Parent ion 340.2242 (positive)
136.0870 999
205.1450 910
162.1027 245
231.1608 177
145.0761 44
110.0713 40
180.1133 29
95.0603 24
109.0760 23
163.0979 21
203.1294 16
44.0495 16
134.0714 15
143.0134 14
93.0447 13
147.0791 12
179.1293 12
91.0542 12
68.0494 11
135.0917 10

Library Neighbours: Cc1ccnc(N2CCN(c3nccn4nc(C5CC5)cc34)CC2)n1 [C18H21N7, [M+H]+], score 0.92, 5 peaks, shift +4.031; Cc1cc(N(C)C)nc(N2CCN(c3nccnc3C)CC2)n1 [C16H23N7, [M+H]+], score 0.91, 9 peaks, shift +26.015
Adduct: [M+H]+
Formula: C18H25N7
Name: 4-methyl-2-[4-(6-methylpyridazin-3-yl)piperazin-1-yl]-6-(pyrrolidin-1-yl)pyrimidine
Smiles: Cc1ccc(N2CCN(c3nc(C)cc(N4CCCC4)n3)CC2)nn1
Instrument: Orbitrap ID-X
Collision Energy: 60% (normalized)
